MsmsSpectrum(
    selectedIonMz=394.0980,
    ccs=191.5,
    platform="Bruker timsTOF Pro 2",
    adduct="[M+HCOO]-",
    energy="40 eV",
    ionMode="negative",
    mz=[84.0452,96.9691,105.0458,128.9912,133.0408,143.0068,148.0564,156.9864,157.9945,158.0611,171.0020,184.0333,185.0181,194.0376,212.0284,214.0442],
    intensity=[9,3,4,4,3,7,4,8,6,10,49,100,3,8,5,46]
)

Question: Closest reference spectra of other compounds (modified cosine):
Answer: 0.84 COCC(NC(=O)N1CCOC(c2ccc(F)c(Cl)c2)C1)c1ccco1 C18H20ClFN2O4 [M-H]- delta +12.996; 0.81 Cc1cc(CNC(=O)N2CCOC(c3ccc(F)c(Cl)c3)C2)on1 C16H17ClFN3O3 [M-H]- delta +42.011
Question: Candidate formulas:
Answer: C17H17ClFN3O2 (+1.3 ppm), C11H18F3NO8 (+3.9 ppm), C10H19F3N3O5P (-4.7 ppm), C10H20FNO11 (-6.4 ppm); 83 CHNOPSFCl formulas within 10 ppm
Question: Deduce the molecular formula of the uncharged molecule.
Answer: C17H17ClFN3O2
Question: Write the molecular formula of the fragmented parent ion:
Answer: C18H18ClFN3O4-
Question: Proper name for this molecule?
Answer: 2-(3-chloro-4-fluorophenyl)-N-[(pyridin-3-yl)methyl]morpholine-4-carboxamide
Question: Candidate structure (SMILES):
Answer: O=C(NCc1cccnc1)N1CCOC(c2ccc(F)c(Cl)c2)C1
